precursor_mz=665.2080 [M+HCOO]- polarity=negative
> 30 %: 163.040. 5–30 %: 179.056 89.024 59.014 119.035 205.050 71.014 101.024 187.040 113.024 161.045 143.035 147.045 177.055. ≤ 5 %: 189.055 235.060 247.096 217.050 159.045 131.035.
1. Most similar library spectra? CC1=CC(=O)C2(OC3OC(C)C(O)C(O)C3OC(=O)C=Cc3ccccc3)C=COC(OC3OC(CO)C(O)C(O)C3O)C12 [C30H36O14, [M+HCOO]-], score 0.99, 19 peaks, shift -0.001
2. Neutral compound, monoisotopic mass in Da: 620.2105
3. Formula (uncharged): C30H36O14
4. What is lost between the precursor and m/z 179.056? C25H26O10
5. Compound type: Lipids and lipid-like molecules > Prenol lipids > Terpene glycosides
6. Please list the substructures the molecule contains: ester, ketone, alcohol, glycoside, benzene ring
7. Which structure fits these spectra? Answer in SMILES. CC1=CC(=O)C2(OC3OC(C)C(O)C(OC(=O)C=Cc4ccccc4)C3O)C=COC(OC3OC(CO)C(O)C(O)C3O)C12
8. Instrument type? Orbitrap ID-X
9. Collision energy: NCE 20%
